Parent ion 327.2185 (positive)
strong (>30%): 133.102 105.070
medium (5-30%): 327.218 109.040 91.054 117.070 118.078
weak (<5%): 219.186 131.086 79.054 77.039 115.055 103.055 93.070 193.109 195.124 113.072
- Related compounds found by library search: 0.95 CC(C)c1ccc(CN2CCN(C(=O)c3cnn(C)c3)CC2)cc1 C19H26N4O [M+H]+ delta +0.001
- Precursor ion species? [M+H]+
- Formula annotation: C19H26N4O
- Can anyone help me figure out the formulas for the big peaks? 219.186 C14H23N2+, 133.102 C10H13+, 131.086 C10H11+, 118.078 C9H10+, 117.070 C9H9+, 109.040 C5H5N2O+, 105.070 C8H9+, 91.054 C7H7+
- Tentative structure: Cc1[nH]ncc1C(=O)N1CCN(Cc2ccc(C(C)C)cc2)CC1
- Instrument: Bruker timsTOF Pro 2
- Which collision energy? 20/40/60 eV combined
- Collision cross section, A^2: 191.4
